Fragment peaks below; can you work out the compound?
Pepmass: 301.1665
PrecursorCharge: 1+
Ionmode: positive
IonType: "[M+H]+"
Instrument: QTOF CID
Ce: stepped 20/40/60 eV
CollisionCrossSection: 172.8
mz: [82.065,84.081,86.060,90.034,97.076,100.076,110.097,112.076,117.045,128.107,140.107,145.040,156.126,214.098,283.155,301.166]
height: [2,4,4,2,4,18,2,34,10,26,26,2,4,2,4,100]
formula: C16H20N4O2
smiles: Cc1cc(C#N)cnc1C(=O)NCC1(N2CCOCC2)CC1
